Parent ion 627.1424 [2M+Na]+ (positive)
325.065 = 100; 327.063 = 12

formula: C12H18N2O3S2
fragments: 325.065 C12H18N2NaO3S2+
instrument: Bruker timsTOF Pro 2
collision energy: 40 eV
ccs: 230.6
